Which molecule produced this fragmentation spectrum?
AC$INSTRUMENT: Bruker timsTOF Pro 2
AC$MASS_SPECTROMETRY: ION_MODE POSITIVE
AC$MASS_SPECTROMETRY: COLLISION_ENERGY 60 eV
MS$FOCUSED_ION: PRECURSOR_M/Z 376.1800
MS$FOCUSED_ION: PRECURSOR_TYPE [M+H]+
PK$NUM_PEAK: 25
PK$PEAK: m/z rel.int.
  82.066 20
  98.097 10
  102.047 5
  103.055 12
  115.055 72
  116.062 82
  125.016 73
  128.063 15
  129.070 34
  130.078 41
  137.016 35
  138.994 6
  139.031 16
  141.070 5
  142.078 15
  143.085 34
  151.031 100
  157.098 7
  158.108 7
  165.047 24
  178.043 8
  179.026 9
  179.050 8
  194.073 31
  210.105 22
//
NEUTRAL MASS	375.1714
FRAGMENTS	151.031 C9H8Cl+; 130.078 C10H10+; 125.016 C7H6Cl+; 116.062 C9H8+; 115.055 C9H7+
FORMULA	C20H26ClN3O2
RDBE	9
SMILES	Cc1noc(C)c1CCNC(=O)N1CCC(C)(c2ccc(Cl)cc2)CC1
